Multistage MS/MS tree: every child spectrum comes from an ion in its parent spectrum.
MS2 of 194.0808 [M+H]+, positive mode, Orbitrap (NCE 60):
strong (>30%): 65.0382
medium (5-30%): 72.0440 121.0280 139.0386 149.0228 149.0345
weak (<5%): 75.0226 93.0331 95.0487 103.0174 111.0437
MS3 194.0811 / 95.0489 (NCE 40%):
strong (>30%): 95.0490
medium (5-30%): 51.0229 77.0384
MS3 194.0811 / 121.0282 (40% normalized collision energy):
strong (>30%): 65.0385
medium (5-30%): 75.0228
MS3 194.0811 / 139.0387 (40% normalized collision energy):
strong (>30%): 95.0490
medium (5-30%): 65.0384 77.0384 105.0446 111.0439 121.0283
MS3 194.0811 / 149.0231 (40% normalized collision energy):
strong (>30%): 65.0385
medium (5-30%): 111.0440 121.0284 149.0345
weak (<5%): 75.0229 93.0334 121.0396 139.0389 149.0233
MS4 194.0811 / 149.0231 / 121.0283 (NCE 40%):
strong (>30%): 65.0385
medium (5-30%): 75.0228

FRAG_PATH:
C10H12NO3+, minus C4H5NO2 gives C6H7O+
C10H12NO3+, minus C3H7NO gives C7H5O2+
C10H12NO3+, minus C3H5N gives C7H7O3+
C10H12NO3+, minus C2H7N gives C8H5O3+, minus CO gives C7H5O2+
Q: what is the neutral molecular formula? C10H11NO3
What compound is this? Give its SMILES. CN(C)C(=O)c1ccc(C(=O)O)cc1
Identify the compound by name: 4-(dimethylcarbamoyl)benzoic Acid
